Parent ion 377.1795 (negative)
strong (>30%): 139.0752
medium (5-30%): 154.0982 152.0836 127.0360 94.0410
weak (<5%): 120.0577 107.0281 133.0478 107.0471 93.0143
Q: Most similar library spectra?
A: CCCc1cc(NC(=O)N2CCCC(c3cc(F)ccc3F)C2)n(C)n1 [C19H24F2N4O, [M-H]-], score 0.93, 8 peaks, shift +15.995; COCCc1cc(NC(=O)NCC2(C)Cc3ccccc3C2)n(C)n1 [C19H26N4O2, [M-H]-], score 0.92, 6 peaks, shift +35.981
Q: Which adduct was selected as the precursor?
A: [M-H]-
Q: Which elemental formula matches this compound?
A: C19H24F2N4O2
Q: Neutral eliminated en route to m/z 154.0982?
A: C12H11F2NO
Q: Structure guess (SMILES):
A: COCCc1cc(NC(=O)N2CCCC(c3cc(F)ccc3F)C2)n(C)n1
Q: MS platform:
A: Bruker timsTOF Pro 2
Q: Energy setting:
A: 60 eV
Q: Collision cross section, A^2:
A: 198.9
